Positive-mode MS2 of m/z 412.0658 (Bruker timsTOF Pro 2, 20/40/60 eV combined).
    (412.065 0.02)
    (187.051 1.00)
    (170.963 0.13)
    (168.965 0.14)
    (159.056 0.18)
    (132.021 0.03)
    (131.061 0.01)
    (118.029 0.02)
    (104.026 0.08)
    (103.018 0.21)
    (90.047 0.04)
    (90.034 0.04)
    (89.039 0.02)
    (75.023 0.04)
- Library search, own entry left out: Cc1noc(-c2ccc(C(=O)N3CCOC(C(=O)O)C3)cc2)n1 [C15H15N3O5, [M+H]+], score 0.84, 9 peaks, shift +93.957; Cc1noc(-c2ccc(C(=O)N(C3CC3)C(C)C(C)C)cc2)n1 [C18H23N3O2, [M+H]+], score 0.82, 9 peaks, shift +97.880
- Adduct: [M+H]+
- Elemental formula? C20H18BrN3O2
- Looking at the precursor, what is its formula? C20H19BrN3O2+
- Label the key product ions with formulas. 187.051 C10H7N2O2+; 168.965 C7H6Br+; 159.056 C9H7N2O+; 103.018 C7H3O+; 90.047 C7H6+; 75.023 C6H3+
- Any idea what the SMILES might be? Cc1noc(-c2ccc(C(=O)N(Cc3cccc(Br)c3)C3CC3)cc2)n1
